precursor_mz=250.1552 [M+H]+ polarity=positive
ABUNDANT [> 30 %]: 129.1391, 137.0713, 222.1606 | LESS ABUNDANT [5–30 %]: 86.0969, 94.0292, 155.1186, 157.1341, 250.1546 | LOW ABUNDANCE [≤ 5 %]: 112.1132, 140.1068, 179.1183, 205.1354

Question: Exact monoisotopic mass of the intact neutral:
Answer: 249.1477
Question: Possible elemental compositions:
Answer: C13H19N3O2 (+0.8 ppm), C10H20FN3O3 (-3.8 ppm), C8H20ClN7 (+4.2 ppm); 5 CHNOPSFCl formulas within 10 ppm
Question: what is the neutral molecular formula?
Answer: C13H19N3O2
Question: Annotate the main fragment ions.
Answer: 222.1606 C12H20N3O+; 157.1341 C8H17N2O+; 137.0713 C7H9N2O+; 129.1391 C7H17N2+; 86.0969 C5H12N+
Question: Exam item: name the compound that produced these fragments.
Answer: 3-methyl-3-propyl-4-(1H-pyrrole-2-carbonyl)piperazin-2-one
Question: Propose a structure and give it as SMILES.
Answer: CCCC1(C)C(=O)NCCN1C(=O)c1ccc[nH]1
Question: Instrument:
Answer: Bruker timsTOF Pro 2
Question: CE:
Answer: 20 eV
Question: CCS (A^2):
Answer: 155.5
